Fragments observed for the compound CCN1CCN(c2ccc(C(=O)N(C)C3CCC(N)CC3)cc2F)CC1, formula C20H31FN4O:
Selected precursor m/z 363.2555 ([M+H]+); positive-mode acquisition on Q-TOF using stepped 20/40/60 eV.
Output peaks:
strong (>30%): 235.1251 346.2301
medium (5-30%): 363.2566 164.0515 266.1677 123.0252
weak (<5%): 192.1065 178.0912
CCS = 203.8
